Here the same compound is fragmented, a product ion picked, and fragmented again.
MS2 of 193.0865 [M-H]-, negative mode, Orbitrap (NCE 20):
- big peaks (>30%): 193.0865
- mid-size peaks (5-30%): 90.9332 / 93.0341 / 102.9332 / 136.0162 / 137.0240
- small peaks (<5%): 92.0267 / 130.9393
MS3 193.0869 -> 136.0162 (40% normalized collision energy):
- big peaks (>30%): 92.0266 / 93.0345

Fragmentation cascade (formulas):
C11H13O3- -(C4H9)-> C7H4O3-
Formula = C11H14O3
Smiles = CCCCOC(=O)c1ccc(O)cc1
Name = Butyl 4-hydroxybenzoate
